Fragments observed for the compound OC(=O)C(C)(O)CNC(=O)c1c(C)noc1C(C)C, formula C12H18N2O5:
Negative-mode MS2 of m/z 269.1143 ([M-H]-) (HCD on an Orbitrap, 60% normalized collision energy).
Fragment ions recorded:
Small, ≤ 5 % at m/z 179.082 [C9H11N2O2-], 57.034 [C3H5O-], 44.998 [CHO2-], 41.003 [C2HO-], 97.065.
Medium, 5–30 % at m/z 124.076 [C7H10NO-], 70.029 [C3H4NO-], 98.024 [C4H4NO2-], 83.050, 65.998 [C3NO-], 110.061 [C6H8NO-].
Large, > 30 % at m/z 41.998 [CNO-].
